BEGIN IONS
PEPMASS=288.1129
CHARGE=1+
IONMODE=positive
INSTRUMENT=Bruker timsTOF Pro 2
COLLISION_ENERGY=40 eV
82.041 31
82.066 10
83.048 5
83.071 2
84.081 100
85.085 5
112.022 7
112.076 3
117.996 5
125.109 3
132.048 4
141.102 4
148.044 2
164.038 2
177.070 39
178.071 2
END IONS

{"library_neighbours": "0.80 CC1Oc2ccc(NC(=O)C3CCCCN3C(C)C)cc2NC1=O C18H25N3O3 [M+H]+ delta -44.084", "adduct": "[M+H]+", "neutral_mass": "287.1052", "candidate_formulas": "C10H14F5N3O (-0.3 ppm), C10H17N5O3S (+1.4 ppm), C8H22N3O4PS (-4.3 ppm), C9H21NO7S (+6.1 ppm); 32 CHNOPSFCl formulas within 10 ppm", "formula": "C10H17N5O3S", "precursor_ion": "C10H18N5O3S+", "fragments": "177.070 C6H13N2O2S+; 84.081 C5H10N+; 82.041 C3H4N3+", "diagnostic_ions": "84.081 = tetrahydropyridinium (piperidine type)", "smiles": "CNC(=O)C1CCCCN1S(=O)(=O)c1cnnn1C", "name": "N-methyl-1-[(1-methyl-1H-1,2,3-triazol-5-yl)sulfonyl]piperidine-2-carboxamide"}
